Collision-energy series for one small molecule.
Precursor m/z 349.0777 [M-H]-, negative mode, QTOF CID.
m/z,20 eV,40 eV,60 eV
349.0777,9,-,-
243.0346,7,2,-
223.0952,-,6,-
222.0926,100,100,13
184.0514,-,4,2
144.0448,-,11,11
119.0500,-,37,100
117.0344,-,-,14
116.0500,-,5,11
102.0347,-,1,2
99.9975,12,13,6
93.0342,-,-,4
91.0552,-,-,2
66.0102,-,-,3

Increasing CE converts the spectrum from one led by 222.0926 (C15H12NO-) to one led by 119.0500 (C8H7O-).
{"fragments": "222.0926 C15H12NO-; 144.0448 C9H6NO-; 119.0500 C8H7O-; 117.0344 C8H5O-; 116.0500 C8H6N-; 99.9975 C2H2N3S-", "formula": "C18H14N4O2S", "smiles": "O=C(Nc1nncs1)NC(c1ccccc1)c1cc2ccccc2o1"}
